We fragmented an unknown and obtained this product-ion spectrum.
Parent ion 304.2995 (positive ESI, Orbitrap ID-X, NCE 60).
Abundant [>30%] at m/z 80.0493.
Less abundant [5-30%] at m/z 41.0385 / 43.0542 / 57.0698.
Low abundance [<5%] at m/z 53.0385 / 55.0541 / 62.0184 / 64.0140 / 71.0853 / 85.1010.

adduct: [M]+
formula: C21H38N+
class: Pyridinium derivatives
groups: pyridine; long alkyl chain
smiles: CCCCCCCCCCCCCCCC[n+]1ccccc1
name: Cetylpyridinium
